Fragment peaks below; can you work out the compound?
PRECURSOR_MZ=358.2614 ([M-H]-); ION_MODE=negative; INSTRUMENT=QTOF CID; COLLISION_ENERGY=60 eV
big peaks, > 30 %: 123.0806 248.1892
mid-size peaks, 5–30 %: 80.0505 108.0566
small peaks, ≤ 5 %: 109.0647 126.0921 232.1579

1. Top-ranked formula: C20H33N5O
2. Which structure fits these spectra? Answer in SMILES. CC(C)c1nc(CN2C3CCCC2CN(C(=O)CCC2(C)CC2)C3)n[nH]1
